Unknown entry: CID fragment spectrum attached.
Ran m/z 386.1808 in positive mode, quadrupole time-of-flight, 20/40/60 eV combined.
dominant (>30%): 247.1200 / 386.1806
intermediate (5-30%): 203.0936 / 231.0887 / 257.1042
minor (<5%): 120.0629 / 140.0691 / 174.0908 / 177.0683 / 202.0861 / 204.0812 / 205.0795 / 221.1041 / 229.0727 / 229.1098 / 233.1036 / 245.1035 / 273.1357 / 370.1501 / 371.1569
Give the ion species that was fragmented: [M+H]+. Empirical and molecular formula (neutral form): C17H22F3N5O2. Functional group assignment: methoxy; tertiary amine; aniline nitrogen; benzene ring; piperazine; pyrimidine; trifluoromethyl. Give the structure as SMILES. COc1cc2nc(N3CCN(C(C)C(F)(F)F)CC3)nc(N)c2cc1OC.
